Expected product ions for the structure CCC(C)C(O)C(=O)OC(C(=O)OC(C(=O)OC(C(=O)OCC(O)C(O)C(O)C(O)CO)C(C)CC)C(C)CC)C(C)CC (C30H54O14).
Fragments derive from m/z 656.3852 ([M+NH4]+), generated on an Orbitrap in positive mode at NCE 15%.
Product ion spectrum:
strong (>30%): 229.1436 [C12H21O4+] 343.2117 [C18H31O6+] 489.2694 [C24H41O10+] 603.3380 [C30H51O12+]
medium (5-30%): 173.1536 [C10H21O2+] 375.2019 [C18H31O8+] 393.2129 [C18H33O9+] 507.2803 [C24H43O11+]
